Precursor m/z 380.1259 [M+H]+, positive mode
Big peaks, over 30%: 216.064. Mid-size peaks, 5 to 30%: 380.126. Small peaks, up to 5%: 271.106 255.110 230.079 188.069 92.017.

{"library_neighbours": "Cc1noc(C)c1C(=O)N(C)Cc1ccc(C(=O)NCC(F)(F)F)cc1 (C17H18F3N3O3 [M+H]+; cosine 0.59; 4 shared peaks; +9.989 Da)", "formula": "C15H20F3N3O3S", "precursor_ion": "C15H21F3N3O3S+", "smiles": "CN(C)S(=O)(=O)N(Cc1ccc(C(=O)NCC(F)(F)F)cc1)C1CC1", "name": "4-{[cyclopropyl(dimethylsulfamoyl)amino]methyl}-N-(2,2,2-trifluoroethyl)benzamide", "instrument": "Bruker timsTOF Pro 2", "collision_energy": "20 eV", "ccs": "180.2"}
